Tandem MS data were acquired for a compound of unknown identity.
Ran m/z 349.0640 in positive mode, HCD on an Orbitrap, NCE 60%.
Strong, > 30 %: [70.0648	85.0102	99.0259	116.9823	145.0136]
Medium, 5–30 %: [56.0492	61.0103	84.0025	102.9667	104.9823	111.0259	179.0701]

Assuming [M+H-H2O]+, what neutral mass results? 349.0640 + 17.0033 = 366.0673 Da.
Of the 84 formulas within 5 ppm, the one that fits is C14H17F3N2O2S2 (-2.9 ppm, RDBE 6).
Peak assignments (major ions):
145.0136 C6H9S2+, loss of C8H7F3N2O
116.9823 C4H5S2+, loss of C10H11F3N2O
104.9823 C3H5S2+, loss of C11H11F3N2O
99.0259 C5H7S+, loss of C9H9F3N2OS
85.0102 C4H5S+, loss of C10H11F3N2OS
70.0648 C4H8N+, loss of C10H8F3NOS2
61.0103 C2H5S+, loss of C12H11F3N2OS
Pieces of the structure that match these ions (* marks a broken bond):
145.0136 *CC1(*)CSCCSC1
116.9823 *CSCCSC*
The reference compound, O=C(NCC1(O)CSCCSC1)Nc1ccc(C(F)(F)F)cc1, has the formula C14H17F3N2O2S2.
